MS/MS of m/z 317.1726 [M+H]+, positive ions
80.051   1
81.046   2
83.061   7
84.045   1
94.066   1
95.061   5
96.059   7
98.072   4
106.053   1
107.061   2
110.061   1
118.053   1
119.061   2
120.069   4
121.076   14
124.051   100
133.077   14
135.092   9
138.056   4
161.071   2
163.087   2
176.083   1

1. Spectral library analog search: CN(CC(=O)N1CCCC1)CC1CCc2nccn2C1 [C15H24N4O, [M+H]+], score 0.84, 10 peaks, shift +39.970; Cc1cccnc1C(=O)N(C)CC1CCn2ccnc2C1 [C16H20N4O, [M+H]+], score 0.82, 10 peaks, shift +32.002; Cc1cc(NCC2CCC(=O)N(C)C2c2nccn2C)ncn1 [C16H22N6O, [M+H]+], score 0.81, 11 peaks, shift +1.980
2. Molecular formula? C15H20N6O2
3. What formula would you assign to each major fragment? 133.077 C8H9N2+, 124.051 C5H6N3O+, 121.076 C7H9N2+
4. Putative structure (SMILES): CN1C(=O)CCC(C(=O)Nc2nccn2C)C1c1nccn1C
5. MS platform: Bruker timsTOF Pro 2
6. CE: 60 eV
7. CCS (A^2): 174.9
